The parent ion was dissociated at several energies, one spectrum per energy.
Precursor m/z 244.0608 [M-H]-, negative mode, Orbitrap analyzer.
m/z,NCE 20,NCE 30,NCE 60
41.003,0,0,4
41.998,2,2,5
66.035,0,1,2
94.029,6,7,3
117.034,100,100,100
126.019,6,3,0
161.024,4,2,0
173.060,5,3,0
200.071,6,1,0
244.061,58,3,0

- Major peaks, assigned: 117.034 C8H5O-
- Predicted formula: C13H11NO4
- Tentative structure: O=C(NC1(C(=O)O)CC1)c1cc2ccccc2o1
